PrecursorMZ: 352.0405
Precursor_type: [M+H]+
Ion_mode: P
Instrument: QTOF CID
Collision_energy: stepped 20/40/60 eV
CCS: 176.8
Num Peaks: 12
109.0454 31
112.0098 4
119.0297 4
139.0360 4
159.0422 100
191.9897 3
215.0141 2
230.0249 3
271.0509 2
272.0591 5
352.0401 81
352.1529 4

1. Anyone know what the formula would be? C12H12F3N3O2S2
2. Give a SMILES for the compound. CN(Cc1ccc(C(F)(F)F)cc1)c1ncc(S(N)(=O)=O)s1
